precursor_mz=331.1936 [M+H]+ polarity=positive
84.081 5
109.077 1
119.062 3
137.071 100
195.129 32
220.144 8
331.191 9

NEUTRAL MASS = 330.1856
FORMULA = C18H23FN4O
FRAGMENTS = 220.144 C12H18N3O+, 195.129 C11H16FN2+, 137.071 C7H9N2O+, 84.081 C5H10N+
SMILES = CC(C)c1[nH]ncc1C(=O)N1CCC(Nc2ccccc2F)CC1
INSTRUMENT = Bruker timsTOF Pro 2
COLLISION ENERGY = 20 eV
CCS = 266.5
